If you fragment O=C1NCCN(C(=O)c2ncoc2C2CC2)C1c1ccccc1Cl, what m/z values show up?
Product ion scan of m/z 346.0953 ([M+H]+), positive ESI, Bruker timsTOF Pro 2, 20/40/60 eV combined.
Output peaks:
ions = {80.050: (22, "C5H6N+"), 107.024: (6, "C5H3N2O+"), 107.061: (5, "C6H7N2+"), 108.045: (37, "C6H6NO+"), 125.016: (7, "C7H6Cl+"), 135.056: (32, "C7H7N2O+"), 136.040: (67, "C7H6NO2+"), 176.083: (6, "C9H10N3O+"), 177.066: (5, "C9H9N2O2+"), 178.098: (7, "C9H12N3O+"), 179.082: (100, "C9H11N2O2+"), 194.093: (15, "C9H12N3O2+"), 234.088: (4, "C11H12N3O3+"), 318.101: (44, "C16H17ClN3O2+"), 346.095: (11, "C17H17ClN3O3+")}
CCS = 173.3
